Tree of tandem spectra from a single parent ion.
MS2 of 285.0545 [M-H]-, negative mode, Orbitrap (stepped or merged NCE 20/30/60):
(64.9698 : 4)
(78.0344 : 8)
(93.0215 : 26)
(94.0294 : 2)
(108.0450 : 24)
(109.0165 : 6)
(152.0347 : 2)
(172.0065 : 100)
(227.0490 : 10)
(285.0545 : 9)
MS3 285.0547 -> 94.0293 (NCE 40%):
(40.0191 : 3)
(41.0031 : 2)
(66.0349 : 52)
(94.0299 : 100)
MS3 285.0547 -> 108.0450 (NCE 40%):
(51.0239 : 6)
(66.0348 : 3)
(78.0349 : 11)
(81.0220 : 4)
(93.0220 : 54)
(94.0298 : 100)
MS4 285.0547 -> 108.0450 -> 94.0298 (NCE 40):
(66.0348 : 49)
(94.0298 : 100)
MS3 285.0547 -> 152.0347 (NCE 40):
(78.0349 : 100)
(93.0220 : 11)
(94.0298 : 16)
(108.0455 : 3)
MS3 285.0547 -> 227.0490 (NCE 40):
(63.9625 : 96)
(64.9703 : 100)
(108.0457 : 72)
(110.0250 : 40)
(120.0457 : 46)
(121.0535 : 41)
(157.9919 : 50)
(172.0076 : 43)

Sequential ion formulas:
C11H13N2O5S- -(C6H9NO4S)-> C5H4NO-
C11H13N2O5S- -(C5H7NO4S)-> C6H6NO- -(CH2)-> C5H4NO-
C11H13N2O5S- -(C2H2O2)-> C9H11N2O3S-
{"formula": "C11H14N2O5S", "smiles": "C=CCN(CC(=O)O)S(=O)(=O)c1cncc(OC)c1"}
